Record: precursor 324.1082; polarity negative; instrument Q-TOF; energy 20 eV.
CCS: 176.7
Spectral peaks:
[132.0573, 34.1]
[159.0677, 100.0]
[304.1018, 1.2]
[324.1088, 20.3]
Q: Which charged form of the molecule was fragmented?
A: [M-H]-
Q: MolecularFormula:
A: C14H14F3N5O
Q: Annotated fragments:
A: 159.0677 C8H7N4-
Q: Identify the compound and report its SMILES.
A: O=C(NCC1CC1C(F)(F)F)Nc1cnn(-c2ccccc2)n1
